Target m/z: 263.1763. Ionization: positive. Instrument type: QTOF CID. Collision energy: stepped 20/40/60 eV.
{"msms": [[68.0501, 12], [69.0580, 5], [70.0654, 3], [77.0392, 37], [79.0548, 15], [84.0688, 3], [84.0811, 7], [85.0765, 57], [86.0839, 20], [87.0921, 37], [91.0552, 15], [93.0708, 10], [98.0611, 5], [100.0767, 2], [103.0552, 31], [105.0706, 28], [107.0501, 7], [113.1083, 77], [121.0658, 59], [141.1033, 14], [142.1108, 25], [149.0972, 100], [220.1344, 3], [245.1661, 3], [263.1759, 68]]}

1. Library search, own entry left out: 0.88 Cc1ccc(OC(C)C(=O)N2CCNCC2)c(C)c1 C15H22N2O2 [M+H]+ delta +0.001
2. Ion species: [M+H]+
3. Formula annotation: C15H22N2O2
4. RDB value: 6
5. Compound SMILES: CCc1ccccc1OC(C)C(=O)N1CCNCC1
